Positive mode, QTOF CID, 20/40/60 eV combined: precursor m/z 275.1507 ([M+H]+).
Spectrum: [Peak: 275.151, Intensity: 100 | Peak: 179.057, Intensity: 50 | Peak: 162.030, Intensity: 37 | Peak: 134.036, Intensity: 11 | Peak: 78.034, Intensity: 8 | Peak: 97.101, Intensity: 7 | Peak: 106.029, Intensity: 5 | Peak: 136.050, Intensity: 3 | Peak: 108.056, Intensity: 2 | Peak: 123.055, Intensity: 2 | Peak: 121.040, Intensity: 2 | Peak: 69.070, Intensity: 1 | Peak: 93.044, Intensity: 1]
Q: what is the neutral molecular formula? C14H18N4O2
Canonical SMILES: O=C(NCC1CCCCC1)c1ccc2n[nH]c(=O)n2c1
